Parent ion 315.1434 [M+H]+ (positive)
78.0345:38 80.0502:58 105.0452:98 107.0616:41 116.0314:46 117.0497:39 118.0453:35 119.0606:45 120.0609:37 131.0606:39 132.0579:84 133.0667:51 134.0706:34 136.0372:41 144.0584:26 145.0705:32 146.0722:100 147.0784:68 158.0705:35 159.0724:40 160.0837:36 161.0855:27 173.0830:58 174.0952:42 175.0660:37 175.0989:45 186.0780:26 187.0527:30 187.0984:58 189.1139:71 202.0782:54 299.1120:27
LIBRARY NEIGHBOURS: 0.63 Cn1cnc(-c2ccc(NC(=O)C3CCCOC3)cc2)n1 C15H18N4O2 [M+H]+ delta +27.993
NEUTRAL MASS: 314.1354
FORMULA: C14H17F3N4O
SMILES: CCc1nnc(N2CCC(O)(C(F)(F)F)C2)c(C#N)c1CC
INSTRUMENT: Bruker timsTOF Pro 2
COLLISION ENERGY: 60 eV
CCS: 170.8
